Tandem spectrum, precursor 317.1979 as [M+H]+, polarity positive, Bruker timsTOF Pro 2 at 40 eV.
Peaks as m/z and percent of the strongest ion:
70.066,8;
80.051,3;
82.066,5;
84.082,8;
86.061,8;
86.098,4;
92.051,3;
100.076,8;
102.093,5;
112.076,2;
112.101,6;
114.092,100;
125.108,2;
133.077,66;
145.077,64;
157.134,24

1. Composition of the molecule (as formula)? C17H24N4O2
2. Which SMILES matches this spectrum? C1CCN(Cc2cnc3ccc(C)cn23)CC(=O)N1CCOC
3. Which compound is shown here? 1-(2-methoxyethyl)-4-({6-methylimidazo[1,2-a]pyridin-3-yl}methyl)-1,4-diazepan-2-one
